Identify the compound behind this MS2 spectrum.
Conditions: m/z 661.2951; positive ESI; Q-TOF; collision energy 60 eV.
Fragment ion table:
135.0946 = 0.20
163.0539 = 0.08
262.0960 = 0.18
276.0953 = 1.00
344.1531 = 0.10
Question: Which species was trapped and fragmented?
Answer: [2M+Na]+
Question: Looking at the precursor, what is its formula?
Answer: C32H42N6NaO8+
Question: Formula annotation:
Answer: C16H21N3O4
Question: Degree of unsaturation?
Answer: 8
Question: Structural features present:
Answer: amide; methoxy; morpholine
Question: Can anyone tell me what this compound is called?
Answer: 4-{bicyclo[2.2.1]hept-5-ene-2-carbonyl}-3-[5-(methoxymethyl)-1,2,4-oxadiazol-3-yl]morpholine
Question: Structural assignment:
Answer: COCc1nc(C2COCCN2C(=O)C2CC3C=CC2C3)no1
